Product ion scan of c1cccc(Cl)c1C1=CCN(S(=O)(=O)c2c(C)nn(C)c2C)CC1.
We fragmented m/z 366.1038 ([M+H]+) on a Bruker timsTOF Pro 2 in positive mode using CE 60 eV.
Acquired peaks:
strong (>30%): 110.085 [C6H10N2+]
medium (5-30%): 94.066 [C6H8N+] 109.077 [C6H9N2+]
weak (<5%): 95.062 [C5H7N2+] 125.016 [C5H5N2S+] 125.072 175.055 202.065
Ion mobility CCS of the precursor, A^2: 177.9
